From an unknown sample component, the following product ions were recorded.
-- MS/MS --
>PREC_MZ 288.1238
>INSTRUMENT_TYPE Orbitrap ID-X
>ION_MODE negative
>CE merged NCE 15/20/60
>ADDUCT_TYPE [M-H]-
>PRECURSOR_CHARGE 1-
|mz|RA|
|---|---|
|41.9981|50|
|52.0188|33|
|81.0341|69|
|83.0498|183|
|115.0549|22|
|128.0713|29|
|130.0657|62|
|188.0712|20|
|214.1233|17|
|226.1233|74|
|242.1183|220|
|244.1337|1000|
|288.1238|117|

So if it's [M-H]-, the molecule itself is 288.1238 + 1.0073 = 289.1311 Da.
Mass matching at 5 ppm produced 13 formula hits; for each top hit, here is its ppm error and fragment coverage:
C16H19NO4 -1.1 ppm, 100%
C7H21FN5O4P -1.5 ppm, 94%
C9H19N7O2S -3.5 ppm, 95%
In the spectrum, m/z 226.1233 is attributed to C15H16NO- from C16H19NO4, which C9H19N7O2S cannot reproduce.
best_formula=C16H19NO4 ppm_error=-1.1 rdbe=8
Taking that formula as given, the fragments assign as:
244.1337 C15H18NO2-, loss of carbon dioxide (CO2)
242.1183 C15H16NO2-, loss of formic acid (or H2O + CO) (CH2O2)
226.1233 C15H16NO-, loss of CH2O3
130.0657 C9H8N-, loss of C7H10O4
83.0498 C5H7O-, loss of C11H11NO3
81.0341 C5H5O-, loss of C11H13NO3
41.9981 CNO-, loss of C15H18O3; cyanate
The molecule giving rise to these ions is O=C(NC1(C(=O)O)CCc2ccccc21)C1CCCCO1 (C16H19NO4).
